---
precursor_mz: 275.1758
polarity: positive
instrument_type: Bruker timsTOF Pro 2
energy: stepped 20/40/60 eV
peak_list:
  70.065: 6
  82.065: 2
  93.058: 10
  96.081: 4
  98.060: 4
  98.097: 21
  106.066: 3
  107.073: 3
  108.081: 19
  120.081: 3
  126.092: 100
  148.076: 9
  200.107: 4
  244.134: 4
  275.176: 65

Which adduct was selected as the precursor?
[M+H]+
Neutral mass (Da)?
274.1681
Which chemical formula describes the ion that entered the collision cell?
C16H23N2O2+
Assigned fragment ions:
126.092 C7H12NO+, 108.081 C7H10N+, 98.097 C6H12N+
Loss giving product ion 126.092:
C9H11NO
Formula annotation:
C16H22N2O2
Compound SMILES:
C1CC(C(=O)Nc2ccc3c(c2)CCCO3)CCN1C
